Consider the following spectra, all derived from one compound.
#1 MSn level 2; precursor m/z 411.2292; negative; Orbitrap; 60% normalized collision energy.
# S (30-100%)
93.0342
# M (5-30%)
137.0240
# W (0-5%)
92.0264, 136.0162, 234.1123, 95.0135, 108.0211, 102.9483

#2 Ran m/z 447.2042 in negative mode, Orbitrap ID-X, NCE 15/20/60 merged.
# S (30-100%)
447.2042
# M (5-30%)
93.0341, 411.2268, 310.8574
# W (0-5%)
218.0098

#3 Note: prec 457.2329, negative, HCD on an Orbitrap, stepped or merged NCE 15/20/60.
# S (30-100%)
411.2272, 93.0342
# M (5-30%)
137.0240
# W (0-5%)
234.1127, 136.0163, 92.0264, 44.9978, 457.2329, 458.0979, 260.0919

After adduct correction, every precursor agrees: 412.2365 from 411.2292 as [M-H]-; 412.2348 from 447.2042 as [M+Cl]-; 412.2347 from 457.2329 as [M+HCOO]-.
formula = C24H32N2O4
fragments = from the [M+HCOO]- precursor, 411.2272 C24H31N2O4-; 137.0240 C7H5O3-; 93.0342 C6H5O-
class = Benzoic acids and derivatives
name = trans-AUCB
smiles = O=C(NC1CCC(Oc2ccc(C(=O)O)cc2)CC1)NC12CC3CC(CC(C3)C1)C2
